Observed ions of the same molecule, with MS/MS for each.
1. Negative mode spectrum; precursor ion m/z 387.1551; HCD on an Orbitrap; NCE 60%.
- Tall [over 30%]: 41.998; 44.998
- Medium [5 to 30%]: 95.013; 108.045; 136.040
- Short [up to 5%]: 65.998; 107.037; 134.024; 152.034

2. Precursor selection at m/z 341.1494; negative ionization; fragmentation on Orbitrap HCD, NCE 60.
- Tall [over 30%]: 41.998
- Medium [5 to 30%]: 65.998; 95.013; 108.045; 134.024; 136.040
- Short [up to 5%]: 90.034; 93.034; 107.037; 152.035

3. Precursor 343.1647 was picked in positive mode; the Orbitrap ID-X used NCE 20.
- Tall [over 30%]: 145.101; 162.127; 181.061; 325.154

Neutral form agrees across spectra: 342.1569 from 387.1551 as [M+HCOO]-, 342.1567 from 341.1494 as [M-H]-, 342.1574 from 343.1647 as [M+H]+.
Elemental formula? C19H22N2O4. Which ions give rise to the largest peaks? from the [M-H]- precursor, 136.040 C7H6NO2-, 134.024 C7H4NO2-, 108.045 C6H6NO-, 95.013 C5H3O2-, 41.998 CNO-. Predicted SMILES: C(Cc1ccccc1)C(C)(O)CNC(=O)Nc1ccc2c(c1)OCO2.
